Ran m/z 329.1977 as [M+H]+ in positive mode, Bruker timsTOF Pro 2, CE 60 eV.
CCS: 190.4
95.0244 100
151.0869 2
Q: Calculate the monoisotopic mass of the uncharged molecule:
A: 328.1899
Q: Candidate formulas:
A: C10H26ClFN8O (+0.6 ppm), C18H24N4O2 (+1.5 ppm), C18H32OS2 (+2.9 ppm), C16H29N2O3P (-3.5 ppm), C11H29N4O5P (+8.7 ppm); 30 CHNOPSFCl formulas within 10 ppm
Q: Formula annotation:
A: C18H24N4O2
Q: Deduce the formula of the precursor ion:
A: C18H25N4O2+
Q: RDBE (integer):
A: 9
Q: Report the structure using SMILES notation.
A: CC(C)Cn1cc(C(=O)N2CCN(c3ccc(O)cc3)CC2)cn1
